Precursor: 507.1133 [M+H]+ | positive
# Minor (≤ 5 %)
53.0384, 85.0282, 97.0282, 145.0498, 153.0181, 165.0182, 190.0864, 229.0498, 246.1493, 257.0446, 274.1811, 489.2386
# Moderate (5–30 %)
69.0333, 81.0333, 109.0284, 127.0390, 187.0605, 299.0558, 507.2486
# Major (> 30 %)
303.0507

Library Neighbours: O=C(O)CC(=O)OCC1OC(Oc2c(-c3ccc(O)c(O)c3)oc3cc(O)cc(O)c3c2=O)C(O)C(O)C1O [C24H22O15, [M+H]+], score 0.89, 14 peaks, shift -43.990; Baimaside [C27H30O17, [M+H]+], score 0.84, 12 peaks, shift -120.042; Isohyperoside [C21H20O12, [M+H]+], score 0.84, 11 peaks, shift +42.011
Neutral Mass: 506.1060
Formula: C23H22O13
Fragments: 303.0507 C15H11O7+; 299.0558 C16H11O6+; 187.0605 C8H11O5+; 127.0390 C6H7O3+; 109.0284 C6H5O2+; 81.0333 C5H5O+; 69.0333 C4H5O+
Class: Phenylpropanoids and polyketides > Flavonoids > Flavonoid glycosides
Smiles: CC(=O)OCC1OC(Oc2c(-c3ccc(O)c(O)c3)oc3cc(O)cc(O)c3c2=O)C(O)C(O)C1O
Instrument: Orbitrap ID-X
Collision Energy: NCE 20/30/60 merged
